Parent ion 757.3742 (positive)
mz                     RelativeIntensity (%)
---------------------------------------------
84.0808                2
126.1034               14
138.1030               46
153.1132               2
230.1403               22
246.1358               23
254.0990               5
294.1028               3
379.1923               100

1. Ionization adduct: [2M+H]+
2. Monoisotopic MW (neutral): 378.1838
3. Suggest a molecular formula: C17H26N6O2S
4. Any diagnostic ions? 84.0808 = tetrahydropyridinium (piperidine type)
5. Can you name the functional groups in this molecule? sulfonamide, pyridine, piperidine
6. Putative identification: N-{[4-methyl-5-(propan-2-yl)-4H-1,2,4-triazol-3-yl]methyl}-5-(piperidine-1-sulfonyl)pyridin-2-amine
7. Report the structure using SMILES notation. CC(C)c1nnc(CNc2ccc(S(=O)(=O)N3CCCCC3)cn2)n1C
8. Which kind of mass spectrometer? Bruker timsTOF Pro 2
9. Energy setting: 60 eV
10. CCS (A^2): 265.1
